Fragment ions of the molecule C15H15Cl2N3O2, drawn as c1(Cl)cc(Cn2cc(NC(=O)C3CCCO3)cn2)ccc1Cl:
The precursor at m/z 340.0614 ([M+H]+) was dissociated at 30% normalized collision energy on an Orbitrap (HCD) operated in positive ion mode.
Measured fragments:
340.0613, 3% [C15H16Cl2N3O2+] / 242.0248, 18% [C10H10Cl2N3+] / 158.9762, 100% [C7H5Cl2+] / 71.0490, 24% [C4H7O+]
